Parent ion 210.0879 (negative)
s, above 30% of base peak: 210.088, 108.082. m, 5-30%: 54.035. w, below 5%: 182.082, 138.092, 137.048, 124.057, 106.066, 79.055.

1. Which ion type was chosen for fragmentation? [M-H]-
2. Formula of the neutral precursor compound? C9H13N3O3
3. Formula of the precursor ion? C9H12N3O3-
4. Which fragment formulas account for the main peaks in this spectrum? 79.055 C6H7-
5. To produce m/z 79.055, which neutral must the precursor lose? C3H5N3O3
6. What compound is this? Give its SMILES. C1COC(c2cn(C)nn2)C(C(=O)O)C1
7. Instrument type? Orbitrap ID-X
8. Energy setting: NCE 20
